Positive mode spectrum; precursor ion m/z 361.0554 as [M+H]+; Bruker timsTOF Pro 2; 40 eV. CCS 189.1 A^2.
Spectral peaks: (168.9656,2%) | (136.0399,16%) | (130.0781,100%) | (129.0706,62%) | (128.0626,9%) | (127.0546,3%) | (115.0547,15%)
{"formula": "C17H17BrN2O2", "smiles": "N(C(=O)c1coc(C2CC2)n1)C1CC(c2ccc(Br)cc2)C1"}
